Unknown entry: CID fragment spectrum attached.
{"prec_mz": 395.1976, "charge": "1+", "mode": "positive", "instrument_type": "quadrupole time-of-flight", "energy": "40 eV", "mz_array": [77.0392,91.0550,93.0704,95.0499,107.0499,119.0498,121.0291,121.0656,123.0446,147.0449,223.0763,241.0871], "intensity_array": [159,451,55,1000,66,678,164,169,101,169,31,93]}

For [M+H]+ the neutral molecule weighs 395.1976 - 1.0073 = 394.1903.
Entry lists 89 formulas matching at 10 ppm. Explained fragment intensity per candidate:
C20H27FN2O5 -0.2 ppm, 96%
C16H26N8O2S +1.0 ppm, 99%
C21H31O5P -1.5 ppm, 96%
C22H31ClO4 -1.9 ppm, 96%
C23H26N2O4 +2.7 ppm, 100%
Record: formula C23H26N2O4; mass accuracy +2.7 ppm; RDBE 12; chosen by fragment support.
Proposed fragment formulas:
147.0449 C9H7O2+, loss of C14H20N2O2
121.0656 C8H9O+, loss of C15H18N2O3
121.0291 C7H5O2+, loss of C16H22N2O2
119.0498 C8H7O+, loss of C15H20N2O3
95.0499 C6H7O+, loss of C17H20N2O3
91.0550 C7H7+, loss of C16H20N2O4
77.0392 C6H5+, loss of C17H22N2O4; phenyl
Portions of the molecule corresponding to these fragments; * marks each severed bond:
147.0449 *CCOc1ccccc1C(*)=O
121.0656 *CCOc1ccccc1
121.0291 *Oc1ccccc1C(*)=O
119.0498 *CCOc1ccccc1
We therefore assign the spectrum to C1CN(C(=O)C2CC2)CCN1C(=O)c1ccccc1OCCOc1ccccc1, a compound of formula C23H26N2O4.
Be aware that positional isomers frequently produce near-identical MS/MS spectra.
